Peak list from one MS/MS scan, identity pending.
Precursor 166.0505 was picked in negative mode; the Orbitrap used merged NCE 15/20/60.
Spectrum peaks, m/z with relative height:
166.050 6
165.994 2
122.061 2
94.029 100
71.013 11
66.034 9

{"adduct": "[M-H]-", "formula": "C8H9NO3", "smiles": "CC(Oc1cccnc1)C(=O)O"}
